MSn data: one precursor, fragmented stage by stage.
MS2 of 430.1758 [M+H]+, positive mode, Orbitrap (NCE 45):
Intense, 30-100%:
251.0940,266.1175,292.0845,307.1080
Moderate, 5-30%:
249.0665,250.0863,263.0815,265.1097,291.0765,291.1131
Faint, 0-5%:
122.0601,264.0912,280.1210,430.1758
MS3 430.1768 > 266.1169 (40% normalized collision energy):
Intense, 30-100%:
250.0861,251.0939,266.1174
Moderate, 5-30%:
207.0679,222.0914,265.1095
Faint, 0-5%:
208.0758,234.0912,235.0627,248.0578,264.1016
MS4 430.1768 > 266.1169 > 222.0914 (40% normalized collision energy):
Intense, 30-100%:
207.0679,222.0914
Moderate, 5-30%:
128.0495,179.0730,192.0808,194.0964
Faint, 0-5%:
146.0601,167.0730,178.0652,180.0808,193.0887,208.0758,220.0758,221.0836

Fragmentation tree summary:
C25H24N3O4+ -(C8H8N2O2)-> C17H16NO2+ -(C2H4O)-> C15H12NO+
Question: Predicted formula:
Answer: C25H23N3O4
Question: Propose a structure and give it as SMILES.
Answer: c1ccc2nc(-c3ccc(OC)cc3OC)cc(C(=O)NN=C(C)c3ccc(C)o3)c2c1
